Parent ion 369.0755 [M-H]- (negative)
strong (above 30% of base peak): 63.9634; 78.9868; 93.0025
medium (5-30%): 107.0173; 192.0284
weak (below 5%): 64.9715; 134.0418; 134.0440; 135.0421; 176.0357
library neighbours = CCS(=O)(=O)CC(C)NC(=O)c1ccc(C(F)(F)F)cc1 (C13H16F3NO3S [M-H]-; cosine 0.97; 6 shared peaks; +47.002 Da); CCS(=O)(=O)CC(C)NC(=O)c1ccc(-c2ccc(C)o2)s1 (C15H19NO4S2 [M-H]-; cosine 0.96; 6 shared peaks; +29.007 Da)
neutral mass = 370.0821
candidate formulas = C17H23O3PS2 (+0.4 ppm), C16H19FN2O3S2 (+1.8 ppm), C21H13F3O3 (+3.0 ppm), C13H21Cl2FN4OS (+8.3 ppm); 161 CHNOPSFCl formulas within 10 ppm
formula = C16H19FN2O3S2
rdbe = 8
smiles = CCS(=O)(=O)CC(C)NC(=O)c1cnc(Cc2ccc(F)cc2)s1
instrument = Bruker timsTOF Pro 2
collision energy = 40 eV
ccs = 190.0
